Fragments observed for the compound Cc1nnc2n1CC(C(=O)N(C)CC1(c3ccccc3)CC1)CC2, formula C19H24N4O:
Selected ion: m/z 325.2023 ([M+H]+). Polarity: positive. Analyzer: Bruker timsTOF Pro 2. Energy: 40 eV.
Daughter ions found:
91.0545	45
97.0637	11
103.0545	58
110.0716	16
116.0625	10
129.0702	13
131.0860	100
136.0875	37
162.1280	18
164.0820	18
195.1249	24
325.2030	49
Collision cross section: 175.7
